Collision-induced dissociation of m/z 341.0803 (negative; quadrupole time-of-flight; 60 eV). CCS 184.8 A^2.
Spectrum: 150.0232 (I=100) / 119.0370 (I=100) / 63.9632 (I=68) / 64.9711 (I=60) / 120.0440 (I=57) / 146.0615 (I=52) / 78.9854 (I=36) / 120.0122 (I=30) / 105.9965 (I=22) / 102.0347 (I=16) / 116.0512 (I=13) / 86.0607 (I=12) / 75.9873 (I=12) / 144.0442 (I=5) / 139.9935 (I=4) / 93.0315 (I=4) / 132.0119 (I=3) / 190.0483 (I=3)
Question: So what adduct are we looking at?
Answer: [M-H]-
Question: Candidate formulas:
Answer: C14H18N2O6S (-2.9 ppm), C17H20ClFO2S (+5.6 ppm), C15H14N6O2S (-6.8 ppm); 101 CHNOPSFCl formulas within 10 ppm
Question: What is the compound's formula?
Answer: C14H18N2O6S
Question: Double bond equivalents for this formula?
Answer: 7
Question: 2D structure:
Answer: O=C(O)c1ccc(C(=O)NCCS(=O)(=O)N2CCOCC2)cc1
